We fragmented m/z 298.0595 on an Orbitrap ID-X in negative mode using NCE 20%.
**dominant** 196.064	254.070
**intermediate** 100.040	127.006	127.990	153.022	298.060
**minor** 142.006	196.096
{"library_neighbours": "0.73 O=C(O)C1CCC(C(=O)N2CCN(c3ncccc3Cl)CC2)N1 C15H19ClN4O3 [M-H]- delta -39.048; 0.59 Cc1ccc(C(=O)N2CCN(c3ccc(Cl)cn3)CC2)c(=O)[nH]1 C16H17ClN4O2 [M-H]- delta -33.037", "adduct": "[M-H]-", "formula": "C12H14ClN3O4", "precursor_ion": "C12H13ClN3O4-", "rdbe": "7", "smiles": "O=C(O)c1cnc(N2CCN(C(=O)CO)CC2)c(Cl)c1"}
